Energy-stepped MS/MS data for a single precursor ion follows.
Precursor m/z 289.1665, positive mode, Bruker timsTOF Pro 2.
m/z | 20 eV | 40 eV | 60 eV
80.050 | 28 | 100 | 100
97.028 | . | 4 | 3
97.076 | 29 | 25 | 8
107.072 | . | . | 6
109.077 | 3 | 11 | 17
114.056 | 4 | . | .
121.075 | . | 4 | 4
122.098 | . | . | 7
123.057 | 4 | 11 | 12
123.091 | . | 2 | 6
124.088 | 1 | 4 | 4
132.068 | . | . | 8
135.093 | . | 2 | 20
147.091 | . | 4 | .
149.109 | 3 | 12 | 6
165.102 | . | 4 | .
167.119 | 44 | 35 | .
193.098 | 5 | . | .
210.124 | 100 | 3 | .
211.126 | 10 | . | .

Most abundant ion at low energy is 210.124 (C10H16N3O2+); at high energy it is 80.050 (C5H6N+).
1. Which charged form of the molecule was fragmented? [M+H]+
2. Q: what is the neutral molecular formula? C15H20N4O2
3. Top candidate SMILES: Cc1c(C2OCCC2C(=O)NCc2ccc[nH]2)cnn1C
